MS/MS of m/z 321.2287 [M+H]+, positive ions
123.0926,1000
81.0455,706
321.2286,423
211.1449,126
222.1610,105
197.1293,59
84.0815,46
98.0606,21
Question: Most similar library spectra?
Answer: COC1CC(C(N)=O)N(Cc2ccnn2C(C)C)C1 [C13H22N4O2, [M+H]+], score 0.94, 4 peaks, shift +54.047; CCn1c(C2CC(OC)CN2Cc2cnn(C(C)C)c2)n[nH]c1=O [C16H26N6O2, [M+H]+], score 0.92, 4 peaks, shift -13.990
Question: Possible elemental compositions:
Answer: C17H28N4O2 (+0.6 ppm), C12H29ClN8 (+3.3 ppm), C16H33ClN2O2 (-5.1 ppm), C13H24N10 (+9.0 ppm), C14H32N4O2S (-9.9 ppm); 13 CHNOPSFCl formulas within 10 ppm
Question: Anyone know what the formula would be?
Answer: C17H28N4O2
Question: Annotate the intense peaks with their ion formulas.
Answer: 222.1610 C12H20N3O+; 211.1449 C11H19N2O2+; 197.1293 C10H17N2O2+; 123.0926 C7H11N2+; 84.0815 C5H10N+; 81.0455 C4H5N2+
Question: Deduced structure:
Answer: COC1CC(C(=O)N2CCCC2)N(Cc2cnn(C(C)C)c2)C1
Question: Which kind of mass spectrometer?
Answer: Bruker timsTOF Pro 2
Question: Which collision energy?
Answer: 20/40/60 eV combined
Question: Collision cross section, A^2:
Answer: 178.3
